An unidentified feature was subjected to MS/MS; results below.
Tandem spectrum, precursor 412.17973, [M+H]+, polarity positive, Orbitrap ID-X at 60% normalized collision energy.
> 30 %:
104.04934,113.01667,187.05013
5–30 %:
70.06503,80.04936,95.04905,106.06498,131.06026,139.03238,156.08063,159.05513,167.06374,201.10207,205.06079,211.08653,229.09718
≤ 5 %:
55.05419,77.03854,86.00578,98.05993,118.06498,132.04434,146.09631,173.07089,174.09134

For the [M+H]+ case the neutral comes to 412.17973 - 1.0073 = 411.1725 Da.
How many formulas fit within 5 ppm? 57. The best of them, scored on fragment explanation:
C20H27ClFN3O3 -0.1 ppm, 88%
C21H25N5O2S -1.1 ppm, 96%
C12H27FN9O2PS -1.3 ppm, 93%
C13H27ClFN9OS -1.8 ppm, 88%
The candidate C21H25N5O2S wins on explained fragment intensity; error -1.1 ppm, RDBE 12.
Main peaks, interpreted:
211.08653 C13H11N2O+, loss of C8H15N3OS
201.10207 C12H13N2O+, loss of C9H13N3OS
187.05013 C10H7N2O2+, loss of C11H19N3S
167.06374 C8H11N2S+, loss of C13H15N3O2
159.05513 C9H7N2O+, loss of C12H19N3OS
139.03238 C6H7N2S+, loss of C15H19N3O2
131.06026 C8H7N2+, loss of C13H19N3O2S
113.01667 C4H5N2S+, loss of C17H21N3O2
80.04936 C5H6N+, loss of C16H20N4O2S
Suggested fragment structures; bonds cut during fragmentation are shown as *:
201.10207 *c1nn(-c2ccccc2)cc1OCCC
187.05013 *Oc1cn(-c2ccccc2)nc1C(*)=O
167.06374 *C1CCN(c2nccs2)CC1
159.05513 *Oc1cn(-c2ccccc2)nc1*
Formula C21H25N5O2S - structure CCCOc1cn(-c2ccccc2)nc1C(=O)NC1CCN(c2nccs2)CC1.
